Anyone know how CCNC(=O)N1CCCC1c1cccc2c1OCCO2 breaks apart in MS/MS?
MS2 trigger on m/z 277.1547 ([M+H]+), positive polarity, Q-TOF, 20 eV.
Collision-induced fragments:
[70.0656,29.5] C4H8N+
[141.1027,28.5] C7H13N2O+
[149.0601,2.0] C9H9O2+
[163.0398,7.7]
[189.0919,100.0] C12H13O2+
[206.1183,69.3] C12H16NO2+
[232.0979,6.3] C13H14NO3+
[277.1555,48.7] C15H21N2O3+
Ion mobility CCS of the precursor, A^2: 161.7
